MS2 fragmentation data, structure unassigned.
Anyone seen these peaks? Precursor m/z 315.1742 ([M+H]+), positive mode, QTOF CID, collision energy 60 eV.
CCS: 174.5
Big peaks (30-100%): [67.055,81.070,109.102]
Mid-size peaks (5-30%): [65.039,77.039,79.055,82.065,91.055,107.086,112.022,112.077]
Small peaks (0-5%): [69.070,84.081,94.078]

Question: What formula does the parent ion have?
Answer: C15H27N2O3S+
Question: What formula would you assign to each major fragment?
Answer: 109.102 C8H13+; 107.086 C8H11+; 82.065 C5H8N+; 81.070 C6H9+; 79.055 C6H7+; 77.039 C6H5+; 67.055 C5H7+; 65.039 C5H5+
Question: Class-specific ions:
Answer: 84.081 = tetrahydropyridinium (piperidine type)
Question: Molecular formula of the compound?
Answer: C15H26N2O3S
Question: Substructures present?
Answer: amide; sulfonamide; piperidine
Question: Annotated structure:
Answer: CNC(=O)C1CCN(S(=O)(=O)CC23CCC(CC2)C3)CC1
